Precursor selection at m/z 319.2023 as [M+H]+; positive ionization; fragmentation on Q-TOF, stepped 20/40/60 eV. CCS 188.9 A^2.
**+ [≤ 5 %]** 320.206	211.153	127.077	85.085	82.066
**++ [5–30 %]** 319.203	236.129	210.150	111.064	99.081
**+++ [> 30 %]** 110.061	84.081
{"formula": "C18H26N2O3", "smiles": "Cc1cnccc1OC1CCN(C(=O)C2CCCOC2C)CC1", "name": "3-methyl-4-{[1-(2-methyloxane-3-carbonyl)piperidin-4-yl]oxy}pyridine"}
